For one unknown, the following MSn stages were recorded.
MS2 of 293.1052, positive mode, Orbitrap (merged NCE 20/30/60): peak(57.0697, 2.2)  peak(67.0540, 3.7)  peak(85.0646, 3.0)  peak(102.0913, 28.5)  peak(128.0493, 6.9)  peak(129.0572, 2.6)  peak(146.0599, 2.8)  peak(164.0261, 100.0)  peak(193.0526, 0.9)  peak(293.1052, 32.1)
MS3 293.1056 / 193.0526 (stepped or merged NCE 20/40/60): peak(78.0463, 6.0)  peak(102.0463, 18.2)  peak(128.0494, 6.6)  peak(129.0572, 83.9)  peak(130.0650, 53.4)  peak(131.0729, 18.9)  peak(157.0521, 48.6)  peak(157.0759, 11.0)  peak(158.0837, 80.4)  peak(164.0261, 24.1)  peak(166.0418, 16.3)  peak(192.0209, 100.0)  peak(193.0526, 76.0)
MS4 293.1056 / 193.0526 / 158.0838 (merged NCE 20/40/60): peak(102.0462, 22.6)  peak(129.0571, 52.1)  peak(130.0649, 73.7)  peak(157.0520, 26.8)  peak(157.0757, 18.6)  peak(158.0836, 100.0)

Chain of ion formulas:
C15H18ClN2O2+, minus C5H8O2 gives C10H10ClN2+, minus Cl gives C10H10N2+
adduct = [M+H]+
formula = C15H17ClN2O2
smiles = O=C(Cc1c[nH]c2cc(Cl)ccc12)NCC1CCOC1
